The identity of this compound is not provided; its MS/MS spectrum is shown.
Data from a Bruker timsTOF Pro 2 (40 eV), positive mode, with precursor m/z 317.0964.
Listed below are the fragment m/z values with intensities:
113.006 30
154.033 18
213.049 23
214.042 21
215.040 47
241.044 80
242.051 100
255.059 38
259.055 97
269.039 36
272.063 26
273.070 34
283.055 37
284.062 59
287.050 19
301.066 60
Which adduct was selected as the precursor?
[M+H]+
What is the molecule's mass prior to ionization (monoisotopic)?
316.0882
What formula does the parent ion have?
C16H17N2O3S+
Assign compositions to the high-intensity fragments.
301.066 C15H13N2O3S+, 284.062 C15H12N2O2S+, 259.055 C13H11N2O2S+, 242.051 C13H10N2OS+, 241.044 C13H9N2OS+
m/z 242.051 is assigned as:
C13H10N2OS+
Formula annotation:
C16H16N2O3S
Double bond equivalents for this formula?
10
Moieties:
methoxy; benzene ring; thiazole
Output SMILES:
COc1cccc(-c2nc(-c3c(C)noc3C)cs2)c1OC
